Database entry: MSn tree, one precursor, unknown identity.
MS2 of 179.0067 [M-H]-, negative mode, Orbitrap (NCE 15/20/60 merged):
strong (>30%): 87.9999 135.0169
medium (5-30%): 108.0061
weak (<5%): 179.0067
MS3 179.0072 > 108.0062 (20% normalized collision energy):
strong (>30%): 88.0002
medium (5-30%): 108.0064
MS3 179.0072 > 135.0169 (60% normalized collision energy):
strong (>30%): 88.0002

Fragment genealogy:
C5H2F3N2O2- -(CO2)-> C4H2F3N2-
Question: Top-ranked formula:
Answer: C5H3F3N2O2
Question: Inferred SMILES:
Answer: O=C(O)c1[nH]ncc1C(F)(F)F
